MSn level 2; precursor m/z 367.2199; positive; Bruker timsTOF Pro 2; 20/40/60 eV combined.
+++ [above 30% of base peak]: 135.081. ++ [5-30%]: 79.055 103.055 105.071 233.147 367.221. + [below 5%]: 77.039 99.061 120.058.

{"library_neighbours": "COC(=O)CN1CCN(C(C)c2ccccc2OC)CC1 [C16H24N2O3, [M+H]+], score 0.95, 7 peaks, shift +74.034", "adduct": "[M+H]+", "formula": "C20H28F2N2O2", "fragments": "233.147 C11H19F2N2O+", "name": "1-[1-(difluoromethyl)cyclopentanecarbonyl]-4-[1-(2-methoxyphenyl)ethyl]piperazine", "smiles": "COc1ccccc1C(C)N1CCN(C(=O)C2(C(F)F)CCCC2)CC1"}
